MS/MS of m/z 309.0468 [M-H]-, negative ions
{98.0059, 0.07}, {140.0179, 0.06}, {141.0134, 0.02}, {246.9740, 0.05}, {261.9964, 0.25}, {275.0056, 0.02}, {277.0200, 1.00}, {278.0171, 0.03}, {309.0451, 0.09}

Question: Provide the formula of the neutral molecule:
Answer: C14H15ClN2O2S
Question: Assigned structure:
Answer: COCC(NC(=O)c1csnc1C)c1ccc(Cl)cc1
Question: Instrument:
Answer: Bruker timsTOF Pro 2
Question: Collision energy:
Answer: 20 eV
Question: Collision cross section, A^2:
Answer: 191.0
